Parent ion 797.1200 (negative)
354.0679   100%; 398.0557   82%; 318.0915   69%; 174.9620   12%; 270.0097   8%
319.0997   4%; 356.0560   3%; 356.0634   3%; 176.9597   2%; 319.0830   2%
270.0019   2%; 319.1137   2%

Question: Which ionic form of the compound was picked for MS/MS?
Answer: [2M-H]-
Question: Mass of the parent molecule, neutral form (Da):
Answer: 399.0656
Question: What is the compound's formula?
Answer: C16H18ClN3O5S
Question: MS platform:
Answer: Bruker timsTOF Pro 2
Question: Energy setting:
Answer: 40 eV
Question: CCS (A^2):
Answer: 269.8
